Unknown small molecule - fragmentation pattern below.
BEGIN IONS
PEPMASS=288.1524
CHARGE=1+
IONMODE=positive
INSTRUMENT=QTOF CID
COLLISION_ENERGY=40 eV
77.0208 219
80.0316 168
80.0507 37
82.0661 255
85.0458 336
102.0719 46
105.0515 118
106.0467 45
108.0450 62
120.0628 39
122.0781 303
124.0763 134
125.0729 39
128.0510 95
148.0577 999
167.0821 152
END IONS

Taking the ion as [M+H]+, the neutral mass is 288.1524 - 1.0073 = 287.1451 Da.
Candidates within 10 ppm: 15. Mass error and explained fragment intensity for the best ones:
C10H20F3N3O3 -1.9 ppm, 33%
C13H19F2N3O2 +2.1 ppm, 100%
C8H20ClF2N7 +5.0 ppm, 38%
C16H18FN3O +6.0 ppm, 64%
The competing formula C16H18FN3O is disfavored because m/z 122.0781, explained by C13H19F2N3O2 as C5H10F2N+, is not a subformula ion of it.
Result: C13H19F2N3O2 explains the most MS/MS signal at +2.1 ppm, RDBE 5.
Proposed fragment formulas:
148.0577 C6H8F2NO+, loss of C7H12N2O
122.0781 C5H10F2N+, loss of C8H10N2O2
85.0458 C5H6F+, loss of C8H14FN3O2
82.0661 C5H8N+, loss of C8H12F2N2O2
77.0208 C3H3F2+, loss of C10H17N3O2
Portions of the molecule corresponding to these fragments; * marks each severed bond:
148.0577 *C(=O)N1CCCC1C(F)F
122.0781 *N1CCCC1C(F)F
77.0208 *CC(*)C(F)F
The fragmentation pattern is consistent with C1CCC(C(F)F)N1C(=O)NCCc1c(C)noc1C, formula C13H19F2N3O2.
